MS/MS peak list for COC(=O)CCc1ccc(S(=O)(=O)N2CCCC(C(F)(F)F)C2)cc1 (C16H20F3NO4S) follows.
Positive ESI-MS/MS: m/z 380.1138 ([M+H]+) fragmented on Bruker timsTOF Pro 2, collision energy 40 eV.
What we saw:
91.0546 [6]; 103.0547 [9]; 105.0702 [10]; 115.0547 [4]; 121.0651 [6]; 131.0491 [3]; 133.0653 [100]; 148.0522 [2]; 152.0688 [16]; 163.0760 [20]; 191.0819 [19]
CCS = 178.0
